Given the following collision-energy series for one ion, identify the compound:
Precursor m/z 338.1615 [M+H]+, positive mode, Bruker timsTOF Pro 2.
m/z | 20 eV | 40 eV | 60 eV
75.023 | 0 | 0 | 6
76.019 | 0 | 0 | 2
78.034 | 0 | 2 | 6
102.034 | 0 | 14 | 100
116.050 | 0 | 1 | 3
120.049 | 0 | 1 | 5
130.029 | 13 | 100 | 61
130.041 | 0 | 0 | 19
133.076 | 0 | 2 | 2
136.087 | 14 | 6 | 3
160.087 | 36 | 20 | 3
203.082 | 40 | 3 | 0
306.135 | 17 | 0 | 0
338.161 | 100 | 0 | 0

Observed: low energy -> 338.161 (C18H20N5O2+) base peak; high energy -> 102.034 (C7H4N+) base peak.
For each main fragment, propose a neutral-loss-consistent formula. 306.135 C17H16N5O+, 203.082 C11H11N2O2+, 160.087 C9H10N3+, 136.087 C7H10N3+, 130.041 C7H4N3+, 130.029 C8H4NO+, 102.034 C7H4N+. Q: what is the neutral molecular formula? C18H19N5O2. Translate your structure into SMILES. c1cc(C(=O)N2CC(OC)CC2c2nc(C3CC3)n[nH]2)ccc1C#N.
